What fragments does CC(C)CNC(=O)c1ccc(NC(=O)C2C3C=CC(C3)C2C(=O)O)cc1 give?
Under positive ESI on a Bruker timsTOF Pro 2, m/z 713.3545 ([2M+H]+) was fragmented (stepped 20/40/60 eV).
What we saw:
peak 193.1348 199 = C11H17N2O+, peak 273.1230 72 = C15H17N2O3+, peak 291.1344 999 = C15H19N2O4+, peak 357.1806 689 = C20H25N2O4+
CCS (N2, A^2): 261.8
